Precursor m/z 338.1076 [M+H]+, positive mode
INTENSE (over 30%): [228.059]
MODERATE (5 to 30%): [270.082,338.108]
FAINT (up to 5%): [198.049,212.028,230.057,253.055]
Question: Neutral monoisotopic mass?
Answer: 337.0993
Question: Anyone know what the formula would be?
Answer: C16H17ClFN3O2
Question: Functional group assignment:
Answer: tertiary amine; benzene ring; morpholine; aryl fluoride; aryl chloride
Question: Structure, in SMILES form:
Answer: Fc1ccc(C2CN(Cc3noc(C4CC4)n3)CCO2)cc1Cl
Question: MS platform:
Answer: Bruker timsTOF Pro 2
Question: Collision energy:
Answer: 20 eV
Question: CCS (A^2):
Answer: 183.4
